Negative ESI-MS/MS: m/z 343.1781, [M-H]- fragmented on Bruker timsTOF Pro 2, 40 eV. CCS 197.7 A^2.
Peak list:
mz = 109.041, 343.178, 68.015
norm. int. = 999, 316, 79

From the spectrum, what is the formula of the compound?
C18H24N4O3
Give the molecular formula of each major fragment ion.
109.041 C5H5N2O-, 68.015 C3H2NO-
Rings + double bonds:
9
Elucidated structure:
C(=O)(C1CC1)N1C2CCC1CC(CNC(=O)c1cc(=O)[nH]c(C)n1)C2
